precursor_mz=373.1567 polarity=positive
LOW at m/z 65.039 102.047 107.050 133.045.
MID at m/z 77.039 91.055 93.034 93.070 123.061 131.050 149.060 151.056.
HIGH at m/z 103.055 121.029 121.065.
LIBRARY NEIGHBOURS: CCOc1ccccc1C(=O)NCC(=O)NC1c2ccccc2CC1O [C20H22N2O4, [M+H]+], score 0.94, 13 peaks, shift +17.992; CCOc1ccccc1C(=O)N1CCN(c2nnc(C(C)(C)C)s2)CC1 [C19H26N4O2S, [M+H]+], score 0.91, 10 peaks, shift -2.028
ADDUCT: [M+H]+
FORMULA: C20H21FN2O4
FRAGMENTS: 151.056 C9H8FO+; 131.050 C9H7O+; 123.061 C8H8F+; 121.065 C8H9O+; 121.029 C7H5O2+; 103.055 C8H7+; 93.034 C6H5O+; 77.039 C6H5+
DIAGNOSTIC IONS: 77.039 = phenyl
SMILES: CCOc1ccccc1C(=O)NCC(=O)NC1CCOc2c(F)cccc21
INSTRUMENT: Bruker timsTOF Pro 2
COLLISION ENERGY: 60 eV
CCS: 265.9
